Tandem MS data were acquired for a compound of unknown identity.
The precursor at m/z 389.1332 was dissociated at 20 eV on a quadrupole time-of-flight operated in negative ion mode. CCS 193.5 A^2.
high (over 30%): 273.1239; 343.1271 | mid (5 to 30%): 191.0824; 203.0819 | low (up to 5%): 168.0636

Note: [M+HCOO]- assumed; M = 389.1332 - 44.9982 = 344.1350 Da.
Of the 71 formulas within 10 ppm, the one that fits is C16H19F3N2O3 (+0.6 ppm, RDBE 7).
Major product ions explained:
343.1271 C16H18F3N2O3-, loss of formic acid from the adduct (CH2O2)
273.1239 C15H17N2O3-, loss of C2H3F3O2
203.0819 C11H11N2O2-, loss of C6H9F3O3
191.0824 C10H11N2O2-, loss of C7H9F3O3
Substructure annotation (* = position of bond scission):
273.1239 *C1(O)CCN(C(=O)NC2COc3ccccc3C2)CC1
191.0824 *N(*)C(=O)NC1COc2ccccc2C1
Match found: C16H19F3N2O3 / O=C(NC1COc2ccccc2C1)N1CCC(O)(C(F)(F)F)CC1
